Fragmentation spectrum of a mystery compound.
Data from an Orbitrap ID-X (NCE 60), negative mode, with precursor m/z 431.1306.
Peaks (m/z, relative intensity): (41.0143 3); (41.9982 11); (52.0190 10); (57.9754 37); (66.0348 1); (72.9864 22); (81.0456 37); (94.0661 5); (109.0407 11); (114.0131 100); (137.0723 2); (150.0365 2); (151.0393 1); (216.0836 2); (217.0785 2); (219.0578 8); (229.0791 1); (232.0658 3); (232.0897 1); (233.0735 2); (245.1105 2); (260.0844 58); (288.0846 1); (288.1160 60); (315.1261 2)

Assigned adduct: [M-H]-. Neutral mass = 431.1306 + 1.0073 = 432.1379 Da.
113 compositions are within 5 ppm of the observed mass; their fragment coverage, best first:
C19H21FN6O3S -0.3 ppm, 100%
C11H23ClF2N10O2S -0.9 ppm, 100%
C13H29ClN6O4S2 -0.3 ppm, 99%
C20H25N4O3PS -1.4 ppm, 99%
C12H29N6O5PS2 +0.1 ppm, 97%
Tied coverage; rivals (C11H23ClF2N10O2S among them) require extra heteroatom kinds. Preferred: C19H21FN6O3S, -0.3 ppm, RDBE 12.
Product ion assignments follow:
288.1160 C15H15FN3O2-, loss of C4H5N3OS
260.0844 C13H11FN3O2-, loss of C6H9N3OS
114.0131 C3H4N3S-, loss of C16H16FN3O3
109.0407 C5H5N2O-, loss of C14H15FN4O2S
81.0456 C4H5N2-, loss of C15H15FN4O3S
52.0190 C3H2N-, loss of C16H18FN5O3S
41.9982 CNO-, loss of C18H20FN5O2S; cyanate
Formula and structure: C19H21FN6O3S; Cc1nnc(NC(=O)CN2CCC3(CC2)NC(=O)N(Cc2ccc(F)cc2)C3=O)s1
